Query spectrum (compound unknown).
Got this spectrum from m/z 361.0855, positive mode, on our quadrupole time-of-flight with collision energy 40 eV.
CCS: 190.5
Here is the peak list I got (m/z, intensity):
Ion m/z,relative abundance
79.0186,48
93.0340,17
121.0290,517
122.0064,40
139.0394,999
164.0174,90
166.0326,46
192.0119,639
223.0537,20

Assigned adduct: [M+H]+. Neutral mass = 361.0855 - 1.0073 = 360.0782 Da.
A 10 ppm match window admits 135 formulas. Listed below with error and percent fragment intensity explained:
C15H10F2N6O3 -0.1 ppm, 100%
C17H16N2O5S +0.6 ppm, 100%
C15H18F2N2O2S2 +1.2 ppm, 100%
C10H16N8O3S2 -1.3 ppm, 100%
C14H17FN2O6S -2.5 ppm, 100%
Product-ion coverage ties C17H16N2O5S with C15H10F2N6O3; formula assigned as C17H16N2O5S (+0.6 ppm, RDBE 11).
Candidate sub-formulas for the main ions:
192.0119 C9H6NO2S+, loss of C8H11NO3
166.0326 C8H8NOS+, loss of C9H9NO4
164.0174 C8H6NOS+, loss of C9H11NO4
139.0394 C7H7O3+, loss of C10H10N2O2S
122.0064 C6H4NS+, loss of C11H13NO5
121.0290 C7H5O2+, loss of C10H12N2O3S
79.0186 C5H3O+, loss of C12H14N2O4S
Confirmed: Cc1oc(CN(C)C(=O)c2ccc3c(c2)NC(=O)CS3)cc1C(=O)O (C17H16N2O5S).
